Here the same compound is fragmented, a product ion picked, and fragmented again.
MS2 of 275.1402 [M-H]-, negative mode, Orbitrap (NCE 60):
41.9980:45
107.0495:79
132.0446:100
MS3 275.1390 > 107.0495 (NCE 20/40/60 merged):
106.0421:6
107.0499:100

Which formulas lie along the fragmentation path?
C15H19N2O3- -(C8H12N2O2)-> C7H7O-
formula: C15H20N2O3
smiles: CNC(=O)C1CCCCN1C(=O)c1ccc(C)c(O)c1
